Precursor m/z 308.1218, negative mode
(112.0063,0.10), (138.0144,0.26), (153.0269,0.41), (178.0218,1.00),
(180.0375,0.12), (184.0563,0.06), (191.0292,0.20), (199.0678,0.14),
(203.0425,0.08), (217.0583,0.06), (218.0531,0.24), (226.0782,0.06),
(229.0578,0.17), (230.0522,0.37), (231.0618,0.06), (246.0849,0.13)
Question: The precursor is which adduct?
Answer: [M-H]-
Question: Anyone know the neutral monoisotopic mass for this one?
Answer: 309.1289
Question: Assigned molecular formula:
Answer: C15H17F2N3O2
Question: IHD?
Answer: 8
Question: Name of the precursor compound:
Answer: 6,7-difluoro-N-[(4-methoxyoxan-4-yl)methyl]quinazolin-4-amine
Question: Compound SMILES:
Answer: COC1(CNc2ncnc3cc(F)c(F)cc23)CCOCC1
Question: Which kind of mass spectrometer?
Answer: Bruker timsTOF Pro 2
Question: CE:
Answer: 60 eV
Question: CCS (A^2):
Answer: 179.7
